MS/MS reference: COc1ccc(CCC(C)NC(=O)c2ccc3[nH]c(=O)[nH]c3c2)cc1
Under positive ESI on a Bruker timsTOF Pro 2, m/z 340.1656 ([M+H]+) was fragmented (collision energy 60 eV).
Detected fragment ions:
121.066 ... 100 "C8H9O+"
133.040 ... 55 "C7H5N2O+"
105.045 ... 34 "C6H5N2+"
161.035 ... 29 "C8H5N2O2+"
135.055 ... 28 "C7H7N2O+"
91.055 ... 14 "C7H7+"
77.039 ... 11 "C6H5+"
107.061 ... 11 "C6H7N2+"
92.050 ... 10
78.047 ... 8 "C6H6+"
80.050 ... 3 "C5H6N+"
106.041 ... 2
